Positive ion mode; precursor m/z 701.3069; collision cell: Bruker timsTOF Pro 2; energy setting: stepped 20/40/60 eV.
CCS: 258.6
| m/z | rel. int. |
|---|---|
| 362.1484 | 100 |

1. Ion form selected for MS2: [2M+Na]+
2. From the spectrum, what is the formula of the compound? C19H21N3O3
3. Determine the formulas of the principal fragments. 362.1484 C19H21N3NaO3+
